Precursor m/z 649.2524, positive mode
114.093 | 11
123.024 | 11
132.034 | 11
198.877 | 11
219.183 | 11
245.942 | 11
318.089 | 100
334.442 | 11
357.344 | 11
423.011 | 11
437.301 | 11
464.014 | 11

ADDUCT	[2M+H]+
FORMULA	C17H16N4O3
SMILES	Cn1cc(C(=O)NCc2ccc(C(N)=O)cc2)c(-c2ccoc2)n1
INSTRUMENT	Bruker timsTOF Pro 2
COLLISION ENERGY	20/40/60 eV combined
CCS	221.9
